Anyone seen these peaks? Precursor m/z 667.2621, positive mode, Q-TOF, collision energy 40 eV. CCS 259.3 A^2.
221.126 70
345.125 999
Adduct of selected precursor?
[2M+Na]+
Monoisotopic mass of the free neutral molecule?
322.1351
Which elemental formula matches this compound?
C16H22N2O3S
Precursor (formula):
C32H44N4NaO6S2+
Annotate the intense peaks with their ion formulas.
221.126 C10H18N2NaO2+
What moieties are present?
amide, alcohol, tertiary amine, thioether, benzene ring, piperazine
What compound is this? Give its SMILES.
CC(O)CN1CCN(C(=O)C2CSc3ccccc3O2)CC1
